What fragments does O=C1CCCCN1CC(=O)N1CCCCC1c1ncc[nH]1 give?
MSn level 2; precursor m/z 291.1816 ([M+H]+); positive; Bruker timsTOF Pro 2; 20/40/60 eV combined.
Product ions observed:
<pre>
• 291.1823;33.8
• 152.1188;45.2
• 140.0715;100.0
• 135.0924;2.1
• 112.0764;99.5
• 84.0817;90.7
• 69.0456;4.6
</pre>
CCS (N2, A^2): 165.8
